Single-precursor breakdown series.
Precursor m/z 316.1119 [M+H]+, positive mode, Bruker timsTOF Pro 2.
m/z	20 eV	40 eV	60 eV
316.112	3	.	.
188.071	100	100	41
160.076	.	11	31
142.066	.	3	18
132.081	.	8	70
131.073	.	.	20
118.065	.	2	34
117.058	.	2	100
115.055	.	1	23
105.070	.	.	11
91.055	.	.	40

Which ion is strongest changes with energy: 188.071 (C11H10NO2+) at the low end, 117.058 (C8H7N+) at the high end.
{"formula": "C16H17N3O2S", "name": "N,1-dimethyl-2-oxo-N-[(1,3-thiazol-2-yl)methyl]-1,2,3,4-tetrahydroquinoline-6-carboxamide", "smiles": "CN(Cc1nccs1)C(=O)c1ccc2c(c1)CCC(=O)N2C"}
